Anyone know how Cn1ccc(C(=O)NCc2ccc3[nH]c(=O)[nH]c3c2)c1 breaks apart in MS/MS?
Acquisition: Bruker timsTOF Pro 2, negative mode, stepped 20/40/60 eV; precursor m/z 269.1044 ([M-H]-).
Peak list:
117.0454 / 0.110 [C7H5N2-]
123.0561 / 0.182 [C6H7N2O-]
145.0410 / 1.000 [C8H5N2O-]
269.1044 / 0.367 [C14H13N4O2-]
CCS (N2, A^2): 175.8
